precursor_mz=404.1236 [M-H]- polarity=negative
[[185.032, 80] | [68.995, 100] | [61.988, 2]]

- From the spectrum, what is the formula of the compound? C20H18F3N3O3
- Any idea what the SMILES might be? O=C(Cn1c(C(F)(F)F)nc2ccccc21)NCc1ccc2c(c1)OCCCO2
- Compound: N-[(3,4-DIHYDRO-2H-1,5-BENZODIOXEPIN-7-YL)METHYL]-2-[2-(TRIFLUOROMETHYL)-1H-1,3-BENZODIAZOL-1-YL]ACETAMIDE
- Which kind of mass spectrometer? Orbitrap ID-X
- Collision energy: NCE 60%
